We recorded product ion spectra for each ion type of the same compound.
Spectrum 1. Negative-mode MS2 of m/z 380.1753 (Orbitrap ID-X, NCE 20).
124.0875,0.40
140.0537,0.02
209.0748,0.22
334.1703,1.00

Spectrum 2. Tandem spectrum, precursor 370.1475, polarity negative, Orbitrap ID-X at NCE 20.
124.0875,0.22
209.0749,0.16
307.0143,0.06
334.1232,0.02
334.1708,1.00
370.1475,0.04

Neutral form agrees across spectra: 335.1771 from 380.1753 as [M+HCOO]-; 335.1781 from 370.1475 as [M+Cl]-.
Which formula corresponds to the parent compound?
C16H25N5OS
Write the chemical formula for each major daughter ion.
from the [M+Cl]- precursor, 334.1708 C16H24N5OS-; 209.0749 C10H13N2OS-; 124.0875 C6H10N3-
Top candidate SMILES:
s1cc(C(C)(C)C)nc1C(C)NC(=O)Nc1cc(CC)nn1C
Compound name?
1-[1-(4-tert-butyl-1,3-thiazol-2-yl)ethyl]-3-(3-ethyl-1-methyl-1H-pyrazol-5-yl)urea
